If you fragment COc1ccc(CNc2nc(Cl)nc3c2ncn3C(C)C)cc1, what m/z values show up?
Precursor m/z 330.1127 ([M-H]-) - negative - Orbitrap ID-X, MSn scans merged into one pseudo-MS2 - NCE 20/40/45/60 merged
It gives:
66.0095:29 131.0232:73[C5HN5-] 177.9918:20[C6HClN5-] 194.0229:100[C7H5ClN5-] 236.0567:14[C12H6N5O-] 257.0224:34[C12H6ClN4O-] 272.0332:54[C12H7ClN5O-] 330.1113:83[C16H17ClN5O-]
